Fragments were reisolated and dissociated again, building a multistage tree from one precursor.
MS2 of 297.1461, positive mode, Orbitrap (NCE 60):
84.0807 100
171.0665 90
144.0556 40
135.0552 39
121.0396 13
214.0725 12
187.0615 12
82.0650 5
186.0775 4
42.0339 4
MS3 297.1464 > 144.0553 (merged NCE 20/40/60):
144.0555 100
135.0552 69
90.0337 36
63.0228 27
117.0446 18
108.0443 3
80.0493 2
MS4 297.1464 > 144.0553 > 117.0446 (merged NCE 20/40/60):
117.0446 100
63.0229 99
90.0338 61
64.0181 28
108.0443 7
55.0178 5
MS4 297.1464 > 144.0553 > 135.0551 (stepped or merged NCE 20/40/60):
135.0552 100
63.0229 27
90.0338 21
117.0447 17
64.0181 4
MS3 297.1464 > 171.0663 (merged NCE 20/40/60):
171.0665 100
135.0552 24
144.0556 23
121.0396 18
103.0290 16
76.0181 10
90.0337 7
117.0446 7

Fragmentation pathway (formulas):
C15H17N6O+ -(C7H11N3O)-> C8H6N3+ -(CHN)-> C7H5N2+
C15H17N6O+ -(C6H10N2O)-> C9H7N4+
- Which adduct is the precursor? [M+H]+
- Which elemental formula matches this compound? C15H16N6O
- Give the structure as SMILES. CN1CCCC1c1nc(-c2ccnc(-n3ccnc3)c2)no1
